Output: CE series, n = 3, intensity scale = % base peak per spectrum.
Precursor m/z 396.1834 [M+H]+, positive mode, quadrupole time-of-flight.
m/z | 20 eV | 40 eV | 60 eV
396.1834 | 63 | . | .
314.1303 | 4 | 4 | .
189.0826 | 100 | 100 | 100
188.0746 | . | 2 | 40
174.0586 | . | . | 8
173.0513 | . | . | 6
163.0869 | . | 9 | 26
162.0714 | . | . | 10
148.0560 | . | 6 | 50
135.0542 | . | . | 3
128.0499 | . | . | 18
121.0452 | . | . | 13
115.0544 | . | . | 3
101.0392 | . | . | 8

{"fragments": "189.0826 C11H10FN2+; 188.0746 C11H9FN2+; 163.0869 C9H11N2O+; 128.0499 C9H6N+", "formula": "C21H22FN5O2", "smiles": "Cn1ccnc1C(NC(=O)c1cc(N2CCOCC2)ccn1)c1ccccc1F"}
